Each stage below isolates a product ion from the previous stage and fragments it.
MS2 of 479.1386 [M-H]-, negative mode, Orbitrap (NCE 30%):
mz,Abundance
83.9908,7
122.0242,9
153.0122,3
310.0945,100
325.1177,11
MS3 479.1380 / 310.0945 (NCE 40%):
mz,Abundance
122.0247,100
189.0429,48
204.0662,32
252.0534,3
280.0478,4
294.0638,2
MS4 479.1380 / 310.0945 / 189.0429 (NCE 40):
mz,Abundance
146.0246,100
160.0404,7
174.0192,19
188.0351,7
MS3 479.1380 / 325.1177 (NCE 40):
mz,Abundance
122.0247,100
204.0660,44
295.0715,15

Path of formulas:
C24H23N4O5S-, minus C7H9N2OS gives C17H14N2O4-, minus C7H7NO gives C10H7NO3-
C24H23N4O5S-, minus C6H6N2OS gives C18H17N2O4-
Q: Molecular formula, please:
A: C24H24N4O5S
Q: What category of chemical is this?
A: Organic oxygen compounds > Organooxygen compounds > Ethers
Q: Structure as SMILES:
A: COc1cc(Oc2ccnc3cc(OC)c(OC)cc23)ccc1NC(=O)NC(C)c1nccs1
